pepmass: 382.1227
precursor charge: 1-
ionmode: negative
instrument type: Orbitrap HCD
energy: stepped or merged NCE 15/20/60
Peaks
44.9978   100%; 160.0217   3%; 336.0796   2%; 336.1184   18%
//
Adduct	[M+HCOO]-
Formula	C19H19N3OS
Fragments	336.1184 C19H18N3OS-
Neutral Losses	CH2O2 (formic acid from the adduct) to 336.1184
Rdbe	12
Smiles	CN(C)c1cccc(C(=O)NCc2cncc(-c3cccs3)c2)c1
